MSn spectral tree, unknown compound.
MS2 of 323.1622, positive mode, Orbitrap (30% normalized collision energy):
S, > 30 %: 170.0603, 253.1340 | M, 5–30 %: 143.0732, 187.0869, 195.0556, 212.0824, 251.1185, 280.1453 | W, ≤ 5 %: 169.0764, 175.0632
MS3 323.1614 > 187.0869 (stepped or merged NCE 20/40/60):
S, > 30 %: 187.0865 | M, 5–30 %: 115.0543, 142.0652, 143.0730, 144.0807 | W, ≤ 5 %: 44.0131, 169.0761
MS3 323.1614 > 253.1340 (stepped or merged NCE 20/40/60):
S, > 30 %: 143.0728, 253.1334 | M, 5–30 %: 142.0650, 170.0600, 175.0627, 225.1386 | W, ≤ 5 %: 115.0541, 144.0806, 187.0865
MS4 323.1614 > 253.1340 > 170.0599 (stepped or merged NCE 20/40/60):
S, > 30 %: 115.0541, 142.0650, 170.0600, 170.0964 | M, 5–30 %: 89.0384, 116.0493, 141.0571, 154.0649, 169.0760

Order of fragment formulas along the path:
C17H19N6O+ -(C6H8N4)-> C11H11N2O+
C17H19N6O+ -(CH2N4)-> C16H17N2O+ -(C5H9N)-> C11H8NO+
ADDUCT	[M+H]+
FORMULA	C17H18N6O
SMILES	Cc1ccnc2ccc(C(=O)NC3(c4nn[nH]n4)CCCC3)cc12
